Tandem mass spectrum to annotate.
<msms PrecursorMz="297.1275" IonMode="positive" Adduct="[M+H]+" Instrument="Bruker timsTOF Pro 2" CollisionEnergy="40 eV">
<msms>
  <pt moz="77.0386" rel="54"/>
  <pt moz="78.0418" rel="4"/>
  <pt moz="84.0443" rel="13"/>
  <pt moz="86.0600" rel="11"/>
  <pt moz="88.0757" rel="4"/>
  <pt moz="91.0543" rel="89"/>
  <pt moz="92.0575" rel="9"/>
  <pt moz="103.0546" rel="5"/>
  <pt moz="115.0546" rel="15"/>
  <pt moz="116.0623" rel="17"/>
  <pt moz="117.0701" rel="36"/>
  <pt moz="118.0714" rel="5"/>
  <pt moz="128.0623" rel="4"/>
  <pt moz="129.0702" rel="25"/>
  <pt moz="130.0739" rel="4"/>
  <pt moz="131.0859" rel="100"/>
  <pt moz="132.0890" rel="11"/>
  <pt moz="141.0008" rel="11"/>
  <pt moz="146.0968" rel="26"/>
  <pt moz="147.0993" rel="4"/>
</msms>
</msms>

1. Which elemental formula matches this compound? C14H20N2O3S
2. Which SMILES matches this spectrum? C1CN(S(=O)(=O)N2CCCC2c2ccccc2)CCO1
